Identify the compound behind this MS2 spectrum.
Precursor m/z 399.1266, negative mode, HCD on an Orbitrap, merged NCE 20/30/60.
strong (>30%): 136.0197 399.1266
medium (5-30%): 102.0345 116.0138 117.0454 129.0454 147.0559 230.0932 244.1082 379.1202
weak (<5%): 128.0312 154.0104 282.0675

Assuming [M-H]-, subtracting the adduct gives 399.1266 + 1.0073 = 400.1339 Da for the neutral.
82 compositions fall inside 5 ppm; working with C20H18F2N4O3 (-2.1 ppm; RDBE 13).
Breaking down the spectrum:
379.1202 C20H16FN4O3-, loss of hydrogen fluoride (FH)
244.1082 C13H14N3O2-, loss of C7H3F2NO
230.0932 C12H12N3O2-, loss of C8H5F2NO
147.0559 C8H7N2O-, loss of C12H10F2N2O2
129.0454 C8H5N2-, loss of C12H12F2N2O3
117.0454 C7H5N2-, loss of C13H12F2N2O3
116.0138 C7H2NO-, loss of C13H15F2N3O2
102.0345 C7H4N-, loss of C13H13F2N3O3
Each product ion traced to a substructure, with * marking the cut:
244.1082 *Cn1nc(C(=O)N2CCOCC2)c2ccccc21
230.0932 *n1nc(C(=O)N2CCOCC2)c2ccccc21
147.0559 *C(=O)c1nn(*)c2ccccc12
129.0454 *Cn1nc(*)c2ccccc21
Thus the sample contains N-(2,4-DIFLUOROPHENYL)-2-[3-(MORPHOLINE-4-CARBONYL)-1H-INDAZOL-1-YL]ACETAMIDE (C20H18F2N4O3), drawn as O=C(Cn1nc(C(=O)N2CCOCC2)c2ccccc21)Nc1ccc(F)cc1F.
